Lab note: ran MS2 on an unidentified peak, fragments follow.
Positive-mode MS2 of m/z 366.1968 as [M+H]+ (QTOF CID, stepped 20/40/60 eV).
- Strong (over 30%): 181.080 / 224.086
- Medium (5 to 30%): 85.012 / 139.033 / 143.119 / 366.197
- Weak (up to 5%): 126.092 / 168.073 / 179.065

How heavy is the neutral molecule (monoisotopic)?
365.1885
Write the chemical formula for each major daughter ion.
224.086 C10H14N3OS+, 181.080 C9H13N2S+, 143.119 C7H15N2O+
Identify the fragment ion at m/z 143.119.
C7H15N2O+
What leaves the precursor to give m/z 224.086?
C7H14N2O
Deduce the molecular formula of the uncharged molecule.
C17H27N5O2S
Canonical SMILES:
NC(=O)CC1CCCN(C(=O)NCCc2csc(N3CCCC3)n2)C1
